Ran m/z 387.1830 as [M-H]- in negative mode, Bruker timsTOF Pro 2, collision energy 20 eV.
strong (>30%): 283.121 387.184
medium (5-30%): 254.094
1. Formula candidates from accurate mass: C16H24N10S (-0.9 ppm), C23H24N4O2 (+0.9 ppm), C12H26F2N6O6 (+5.4 ppm), C17H29ClN4O4 (+6.6 ppm), C18H22F2N8 (-8.4 ppm); 87 CHNOPSFCl formulas within 10 ppm
2. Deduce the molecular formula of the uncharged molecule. C23H24N4O2
3. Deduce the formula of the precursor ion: C23H23N4O2-
4. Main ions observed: 283.121 C15H15N4O2-; 254.094 C14H12N3O2-
5. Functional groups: amide; lactam; benzene ring; pyrazole
6. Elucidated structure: O=C(NCc1ccccc1-n1cccn1)C1CC(=O)N(CCc2ccccc2)C1
